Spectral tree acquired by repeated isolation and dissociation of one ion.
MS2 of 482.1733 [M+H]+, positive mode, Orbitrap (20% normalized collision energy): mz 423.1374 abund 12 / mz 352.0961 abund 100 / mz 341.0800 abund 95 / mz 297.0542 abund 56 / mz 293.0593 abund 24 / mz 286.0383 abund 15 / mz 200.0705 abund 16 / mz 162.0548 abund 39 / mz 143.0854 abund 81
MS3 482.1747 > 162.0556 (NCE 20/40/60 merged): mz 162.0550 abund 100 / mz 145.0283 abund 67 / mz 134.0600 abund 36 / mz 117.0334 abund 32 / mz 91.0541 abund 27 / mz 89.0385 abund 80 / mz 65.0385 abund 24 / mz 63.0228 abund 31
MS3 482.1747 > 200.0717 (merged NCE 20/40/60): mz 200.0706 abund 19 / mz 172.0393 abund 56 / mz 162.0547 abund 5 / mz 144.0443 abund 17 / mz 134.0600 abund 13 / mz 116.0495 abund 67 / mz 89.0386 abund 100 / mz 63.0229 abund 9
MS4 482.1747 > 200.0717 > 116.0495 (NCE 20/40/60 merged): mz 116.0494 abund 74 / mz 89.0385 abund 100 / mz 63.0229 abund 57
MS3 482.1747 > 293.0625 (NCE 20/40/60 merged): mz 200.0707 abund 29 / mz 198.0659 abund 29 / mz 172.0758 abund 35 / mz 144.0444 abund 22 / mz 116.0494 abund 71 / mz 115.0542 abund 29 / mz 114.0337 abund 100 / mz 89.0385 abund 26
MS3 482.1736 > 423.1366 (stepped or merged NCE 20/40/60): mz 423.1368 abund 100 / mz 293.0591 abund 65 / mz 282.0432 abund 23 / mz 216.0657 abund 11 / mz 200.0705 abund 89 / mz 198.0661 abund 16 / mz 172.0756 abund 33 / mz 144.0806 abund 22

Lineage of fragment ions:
C25H28N3O5S+ -(C13H18N2O3S)-> C12H10NO2+
C25H28N3O5S+ -(C2H5NO)-> C23H23N2O4S+
1. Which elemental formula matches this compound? C25H27N3O5S
2. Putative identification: N-(3-ETHYL-4-{4-METHOXY-3-[(4-PHENYL-1,2,3,6-TETRAHYDROPYRIDIN-1-YL)SULFONYL]PHENYL}-1,2-OXAZOL-5-YL)ACETAMIDE
3. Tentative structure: CCc1noc(NC(C)=O)c1-c1ccc(OC)c(S(=O)(=O)N2CC=C(c3ccccc3)CC2)c1
